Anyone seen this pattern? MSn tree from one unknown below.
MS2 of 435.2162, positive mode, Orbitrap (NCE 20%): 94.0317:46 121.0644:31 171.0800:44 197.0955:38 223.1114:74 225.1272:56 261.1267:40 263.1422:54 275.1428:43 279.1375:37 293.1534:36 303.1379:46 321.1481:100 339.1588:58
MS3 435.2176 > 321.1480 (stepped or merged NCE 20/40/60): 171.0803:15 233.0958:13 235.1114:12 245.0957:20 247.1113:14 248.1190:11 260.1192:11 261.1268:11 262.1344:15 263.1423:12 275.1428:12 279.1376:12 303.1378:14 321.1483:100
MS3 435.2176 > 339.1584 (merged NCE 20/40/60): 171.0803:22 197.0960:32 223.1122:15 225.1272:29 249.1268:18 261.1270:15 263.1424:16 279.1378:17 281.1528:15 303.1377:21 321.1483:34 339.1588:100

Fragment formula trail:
C24H32FO6+ -(C3H11FO3)-> C21H21O3+
C24H32FO6+ -(C3H9FO2)-> C21H23O4+
adduct: [M+H]+
formula: C24H31FO6
smiles: CC1(C)OC2CC3C4CC(F)C5=CC(=O)C=CC5(C)C4C(O)CC3(C)C2(C(=O)CO)O1
name: flunisolide
